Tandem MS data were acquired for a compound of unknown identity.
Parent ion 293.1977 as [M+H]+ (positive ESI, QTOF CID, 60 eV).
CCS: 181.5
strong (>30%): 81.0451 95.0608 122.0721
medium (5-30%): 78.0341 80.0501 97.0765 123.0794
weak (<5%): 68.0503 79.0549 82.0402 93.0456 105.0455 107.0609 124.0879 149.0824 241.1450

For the [M+H]+ case the neutral comes to 293.1977 - 1.0073 = 292.1904 Da.
The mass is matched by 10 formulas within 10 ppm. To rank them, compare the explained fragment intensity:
C15H24N4O2 +1.7 ppm, 99%
C8H24N10S -0.6 ppm, 74%
C8H21FN10O +7.0 ppm, 74%
C13H29N2O3P -4.0 ppm, 24%
On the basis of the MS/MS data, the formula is C15H24N4O2 (+1.7 ppm; 6 rings and double bonds).
How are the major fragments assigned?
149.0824 C7H9N4+, loss of C8H16O2
124.0879 C6H10N3+, loss of C9H15NO2
123.0794 C8H11O+, loss of C7H14N4O
122.0721 C6H8N3+, loss of C9H17NO2
105.0455 C6H5N2+, loss of C9H20N2O2
95.0608 C5H7N2+, loss of C10H18N2O2
80.0501 C5H6N+, loss of C10H19N3O2
79.0549 C6H7+, loss of C9H18N4O2
78.0341 C5H4N+, loss of C10H21N3O2
Substructures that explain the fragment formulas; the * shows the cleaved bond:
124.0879 *c1cc(C)nc(NC)n1
122.0721 *c1cc(C)nc(NC)n1
95.0608 *c1cc(C)nc(*)n1
On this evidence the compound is 6-methyl-2-(methylamino)-N-(2,2,5,5-tetramethyloxolan-3-yl)pyrimidine-4-carboxamide (C15H24N4O2), SMILES CNc1nc(C)cc(C(=O)NC2CC(C)(C)OC2(C)C)n1.
